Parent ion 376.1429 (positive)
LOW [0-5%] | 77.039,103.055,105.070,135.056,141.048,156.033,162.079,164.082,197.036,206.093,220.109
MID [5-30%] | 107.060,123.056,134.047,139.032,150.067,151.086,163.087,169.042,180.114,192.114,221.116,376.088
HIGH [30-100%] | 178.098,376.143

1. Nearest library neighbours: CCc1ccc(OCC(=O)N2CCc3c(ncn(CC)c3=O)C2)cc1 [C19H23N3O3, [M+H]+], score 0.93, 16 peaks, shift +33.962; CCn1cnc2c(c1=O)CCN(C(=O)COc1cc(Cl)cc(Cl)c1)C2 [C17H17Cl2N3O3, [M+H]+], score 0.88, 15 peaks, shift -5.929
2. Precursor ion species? [M+H]+
3. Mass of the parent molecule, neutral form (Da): 375.1350
4. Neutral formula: C19H22ClN3O3
5. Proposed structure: CCn1cnc2c(c1=O)CCN(C(=O)COc1cc(C)c(Cl)c(C)c1)C2
6. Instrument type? Bruker timsTOF Pro 2
7. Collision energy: 20/40/60 eV combined
8. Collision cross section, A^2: 198.8
